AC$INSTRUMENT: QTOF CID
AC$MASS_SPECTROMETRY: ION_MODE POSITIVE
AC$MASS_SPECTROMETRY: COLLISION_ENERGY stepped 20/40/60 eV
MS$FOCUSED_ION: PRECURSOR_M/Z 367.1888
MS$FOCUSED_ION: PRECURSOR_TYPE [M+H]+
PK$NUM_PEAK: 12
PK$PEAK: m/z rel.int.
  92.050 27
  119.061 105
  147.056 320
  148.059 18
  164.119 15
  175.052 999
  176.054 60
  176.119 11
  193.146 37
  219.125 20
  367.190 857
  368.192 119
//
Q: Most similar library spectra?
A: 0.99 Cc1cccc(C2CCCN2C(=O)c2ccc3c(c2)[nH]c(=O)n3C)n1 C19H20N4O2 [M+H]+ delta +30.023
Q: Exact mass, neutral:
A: 366.1804
Q: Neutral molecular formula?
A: C19H22N6O2
Q: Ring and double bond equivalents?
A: 12
Q: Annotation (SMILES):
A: Cn1c(=O)[nH]c2cc(C(=O)N3CCCC(c4nnc5n4CCC5)C3)ccc21
